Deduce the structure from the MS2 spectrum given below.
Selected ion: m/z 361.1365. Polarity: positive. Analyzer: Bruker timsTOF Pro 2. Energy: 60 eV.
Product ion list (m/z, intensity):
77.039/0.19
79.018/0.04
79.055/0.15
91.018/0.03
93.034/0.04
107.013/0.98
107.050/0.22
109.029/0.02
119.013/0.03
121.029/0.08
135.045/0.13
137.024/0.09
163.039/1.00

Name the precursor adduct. [M+H]+. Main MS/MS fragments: 163.039 C9H7O3+, 107.050 C7H7O+, 107.013 C6H3O2+. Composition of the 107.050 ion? C7H7O+. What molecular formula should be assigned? C19H18F2N2O3. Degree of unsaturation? 11. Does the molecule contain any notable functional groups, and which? amide; aniline nitrogen; benzene ring; piperazine; aryl fluoride. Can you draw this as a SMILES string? O=C(c1cccc2c1OCCO2)N1CCN(c2cc(F)ccc2F)CC1.
